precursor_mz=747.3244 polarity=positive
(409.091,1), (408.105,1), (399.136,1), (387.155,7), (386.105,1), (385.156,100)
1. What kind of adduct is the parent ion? [2M+Na]+
2. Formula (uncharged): C19H26N2O3S
3. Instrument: Bruker timsTOF Pro 2
4. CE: 40 eV
5. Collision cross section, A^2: 269.1
